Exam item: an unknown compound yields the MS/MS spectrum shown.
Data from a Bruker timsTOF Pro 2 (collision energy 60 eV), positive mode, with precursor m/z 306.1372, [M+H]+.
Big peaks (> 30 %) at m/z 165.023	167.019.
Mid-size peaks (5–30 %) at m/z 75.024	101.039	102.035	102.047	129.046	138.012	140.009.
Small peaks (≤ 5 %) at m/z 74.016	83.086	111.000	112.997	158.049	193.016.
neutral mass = 305.1295
fragments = 193.016 C9H6ClN2O+, 165.023 C8H6ClN2+, 102.035 C7H4N+
formula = C16H20ClN3O
rdbe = 8
smiles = C1CCCCC1N(C)C(=O)Cc1n[nH]c2c(Cl)cccc12
